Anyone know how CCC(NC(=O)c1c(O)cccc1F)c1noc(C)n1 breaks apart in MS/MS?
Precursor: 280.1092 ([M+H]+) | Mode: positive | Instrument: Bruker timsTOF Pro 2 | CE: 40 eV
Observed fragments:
STRONG (30-100%): 139.0193 [C7H4FO2+]
MEDIUM (5-30%): 83.0295 [C5H4F+]
WEAK (0-5%): 111.0243 [C6H4FO+]
